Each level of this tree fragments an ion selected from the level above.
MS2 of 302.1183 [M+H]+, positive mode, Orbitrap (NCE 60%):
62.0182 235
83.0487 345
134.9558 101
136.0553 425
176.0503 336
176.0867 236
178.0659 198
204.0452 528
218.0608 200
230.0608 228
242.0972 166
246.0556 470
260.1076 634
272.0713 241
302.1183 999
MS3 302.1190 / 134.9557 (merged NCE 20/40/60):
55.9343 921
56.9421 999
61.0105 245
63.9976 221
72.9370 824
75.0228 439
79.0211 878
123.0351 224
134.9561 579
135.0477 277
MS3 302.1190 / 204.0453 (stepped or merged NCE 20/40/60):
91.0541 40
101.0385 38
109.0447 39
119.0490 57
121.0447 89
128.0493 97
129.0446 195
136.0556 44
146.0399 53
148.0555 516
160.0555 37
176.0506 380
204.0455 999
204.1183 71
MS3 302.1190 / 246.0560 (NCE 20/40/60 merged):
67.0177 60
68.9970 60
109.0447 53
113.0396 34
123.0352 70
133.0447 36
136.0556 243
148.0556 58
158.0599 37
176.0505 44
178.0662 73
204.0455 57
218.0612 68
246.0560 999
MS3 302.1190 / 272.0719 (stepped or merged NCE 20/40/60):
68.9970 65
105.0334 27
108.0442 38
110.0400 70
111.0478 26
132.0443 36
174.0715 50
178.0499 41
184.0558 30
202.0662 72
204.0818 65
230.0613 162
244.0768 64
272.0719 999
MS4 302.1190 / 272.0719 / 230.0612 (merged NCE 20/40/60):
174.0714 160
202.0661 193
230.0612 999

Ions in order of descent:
C17H17FNO3+, minus C6H10O gives C11H7FNO2+
C17H17FNO3+, minus C4H8 gives C13H9FNO3+
C17H17FNO3+, minus C2H6 gives C15H11FNO3+, minus C2H2O gives C13H9FNO2+
FORMULA: C17H16FNO3
SMILES: CC1(C)CC(=O)c2c(O)cc(=O)n(-c3ccc(F)cc3)c2C1
